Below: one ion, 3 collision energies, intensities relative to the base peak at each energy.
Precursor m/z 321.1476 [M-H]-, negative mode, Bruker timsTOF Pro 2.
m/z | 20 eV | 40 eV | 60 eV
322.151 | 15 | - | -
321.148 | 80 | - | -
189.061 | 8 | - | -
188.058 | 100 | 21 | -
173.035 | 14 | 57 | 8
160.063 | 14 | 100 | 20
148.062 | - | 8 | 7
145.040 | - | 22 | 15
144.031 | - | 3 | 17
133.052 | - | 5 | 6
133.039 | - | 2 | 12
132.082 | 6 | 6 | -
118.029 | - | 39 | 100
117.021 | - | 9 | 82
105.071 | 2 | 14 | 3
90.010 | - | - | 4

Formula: C17H18N6O
Smiles: CN(CC(=O)NCC1Cc2ccccc21)c1ncnc2nc[nH]c12
